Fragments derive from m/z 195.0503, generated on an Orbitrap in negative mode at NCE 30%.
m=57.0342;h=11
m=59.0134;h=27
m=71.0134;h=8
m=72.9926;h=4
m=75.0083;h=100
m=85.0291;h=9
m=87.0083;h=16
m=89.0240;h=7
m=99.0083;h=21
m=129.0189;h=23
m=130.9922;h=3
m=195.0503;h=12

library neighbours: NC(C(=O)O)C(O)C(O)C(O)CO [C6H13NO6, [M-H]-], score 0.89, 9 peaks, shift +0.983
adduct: [M-H]-
formula: C6H12O7
precursor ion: C6H11O7-
fragments: 129.0189 C5H5O4-; 99.0083 C4H3O3-; 87.0083 C3H3O3-; 75.0083 C2H3O3-; 59.0134 C2H3O2-
class: Carbohydrates and carbohydrate conjugates
groups: carboxylic acid; alcohol
smiles: O=C(O)C(O)C(O)C(O)C(O)CO
name: gluconic acid
